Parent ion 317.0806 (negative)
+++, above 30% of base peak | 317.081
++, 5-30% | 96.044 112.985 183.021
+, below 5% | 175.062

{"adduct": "[M-H]-", "neutral_mass": "318.0884", "candidate_formulas": "C15H14F4O3 (-0.1 ppm), C10H20FO8P (-0.3 ppm), C15H15ClN4O2 (-1.5 ppm), C8H15ClN10S (-3.7 ppm), C20H14O4 (-4.2 ppm); 40 CHNOPSFCl formulas within 5 ppm", "formula": "C15H15ClN4O2", "rdbe": "10", "groups": "methoxy, benzene ring, furan, aryl chloride", "smiles": "COc1ccc(-c2ccc(CNc3n[nH]c(C)n3)o2)cc1Cl", "name": "N-{[5-(3-chloro-4-methoxyphenyl)-2-furyl]methyl}-N-(5-methyl-1H-1,2,4-triazol-3-yl)amine", "instrument": "Orbitrap ID-X", "collision_energy": "NCE 20"}
